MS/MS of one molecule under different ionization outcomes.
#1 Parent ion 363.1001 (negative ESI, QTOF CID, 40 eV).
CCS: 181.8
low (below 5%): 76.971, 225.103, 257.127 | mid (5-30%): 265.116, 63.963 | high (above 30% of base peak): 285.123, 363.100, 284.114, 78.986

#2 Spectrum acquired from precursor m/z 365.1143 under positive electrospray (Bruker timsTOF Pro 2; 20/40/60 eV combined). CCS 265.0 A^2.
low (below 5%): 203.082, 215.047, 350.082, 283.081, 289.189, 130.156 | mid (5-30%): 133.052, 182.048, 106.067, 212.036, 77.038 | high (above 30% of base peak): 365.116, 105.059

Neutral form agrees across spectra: 364.1074 from 363.1001 as [M-H]-; 364.1070 from 365.1143 as [M+H]+.
Question: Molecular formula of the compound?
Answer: C15H19F3N2O3S
Question: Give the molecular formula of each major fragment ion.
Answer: from the [M-H]- precursor, 285.123 C14H16F3N2O-; 284.114 C14H15F3N2O-; 265.116 C14H15F2N2O-; 78.986 CH3O2S-; 63.963 O2S-
Question: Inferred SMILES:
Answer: Cc1ccc(C(=O)N2CCC(C(F)(F)F)CC2)cc1NS(C)(=O)=O
